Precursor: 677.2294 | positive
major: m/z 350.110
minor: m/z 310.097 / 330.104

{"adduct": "[2M+Na]+", "neutral_mass": "327.1195", "formula": "C15H16F3N3O2", "instrument": "Bruker timsTOF Pro 2", "collision_energy": "40 eV", "ccs": "261.8"}
